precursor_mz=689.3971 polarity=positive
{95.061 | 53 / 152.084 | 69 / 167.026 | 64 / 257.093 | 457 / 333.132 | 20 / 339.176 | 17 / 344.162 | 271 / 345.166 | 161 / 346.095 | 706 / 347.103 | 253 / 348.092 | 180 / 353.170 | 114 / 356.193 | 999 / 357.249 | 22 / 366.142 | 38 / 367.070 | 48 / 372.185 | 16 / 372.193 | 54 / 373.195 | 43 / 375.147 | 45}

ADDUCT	[2M+Na]+
FORMULA	C16H26F3N3O
PRECURSOR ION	C32H52F6N6NaO2+
RDBE	4
SMILES	O=C(NCC1CCN(CC(F)(F)F)C1)N1CCCC2CCCC21
INSTRUMENT	Bruker timsTOF Pro 2
COLLISION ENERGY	stepped 20/40/60 eV
CCS	248.0
